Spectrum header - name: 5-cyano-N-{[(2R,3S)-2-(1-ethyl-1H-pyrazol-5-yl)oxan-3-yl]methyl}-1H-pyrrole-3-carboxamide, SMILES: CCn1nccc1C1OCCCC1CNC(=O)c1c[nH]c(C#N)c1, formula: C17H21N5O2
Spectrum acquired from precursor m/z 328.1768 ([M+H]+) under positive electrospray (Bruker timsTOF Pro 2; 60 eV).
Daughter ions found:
Major (30-100%): 119.024. Moderate (5-30%): 81.045 91.029 94.066 107.061 109.076 121.076 135.092.
